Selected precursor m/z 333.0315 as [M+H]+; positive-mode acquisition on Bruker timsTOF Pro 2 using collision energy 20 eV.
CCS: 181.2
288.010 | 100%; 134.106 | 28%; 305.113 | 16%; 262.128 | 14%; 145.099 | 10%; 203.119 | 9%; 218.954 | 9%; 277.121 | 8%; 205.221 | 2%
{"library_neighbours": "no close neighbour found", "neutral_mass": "332.0234", "formula": "C12H13ClN2O5S", "fragments": "288.010 C11H11ClNO4S+, 218.954 C7H4ClO4S+", "smiles": "O=S(=O)(c1ccc(C(=O)O)c(Cl)c1)N1CCCC1C(N)=O"}
